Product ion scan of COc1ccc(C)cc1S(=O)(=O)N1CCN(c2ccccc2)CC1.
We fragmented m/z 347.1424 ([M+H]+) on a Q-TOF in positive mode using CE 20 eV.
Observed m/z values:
120.081:21 161.108:11 162.116:100 347.143:74
CCS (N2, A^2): 179.5
